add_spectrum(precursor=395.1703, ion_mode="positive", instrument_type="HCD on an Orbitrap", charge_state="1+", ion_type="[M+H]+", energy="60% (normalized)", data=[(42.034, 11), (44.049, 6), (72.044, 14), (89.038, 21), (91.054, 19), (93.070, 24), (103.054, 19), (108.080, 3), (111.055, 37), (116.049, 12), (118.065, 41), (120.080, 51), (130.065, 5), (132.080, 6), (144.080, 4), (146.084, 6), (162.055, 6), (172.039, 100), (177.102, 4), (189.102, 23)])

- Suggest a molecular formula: C21H22N4O4
- Name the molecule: 2'-methyl-1-[4-(1,3-oxazol-5-yl)benzoyl]-6',7'-dihydro-2'H-spiro[piperidine-4,5'-pyrano[3,2-c]pyrazol]-7'-ol
- 2D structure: c1cc(-c2cnco2)ccc1C(=O)N1CCC2(CC1)CC(O)c1nn(C)cc1O2
